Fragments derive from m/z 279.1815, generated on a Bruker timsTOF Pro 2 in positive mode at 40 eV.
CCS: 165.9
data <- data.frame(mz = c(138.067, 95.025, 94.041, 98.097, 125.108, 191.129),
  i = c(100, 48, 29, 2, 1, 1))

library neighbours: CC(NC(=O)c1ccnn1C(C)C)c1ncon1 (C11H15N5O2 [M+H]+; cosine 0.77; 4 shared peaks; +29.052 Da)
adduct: [M+H]+
candidate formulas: C14H22N4O2 (-0.2 ppm), C10H18N10 (+9.5 ppm), C14H27FO2S (+9.5 ppm); 10 CHNOPSFCl formulas within 10 ppm
formula: C14H22N4O2
groups: amide; lactam; piperazine; pyrazole
smiles: CCCC1C(=O)NCCN1C(=O)c1ccnn1C(C)C
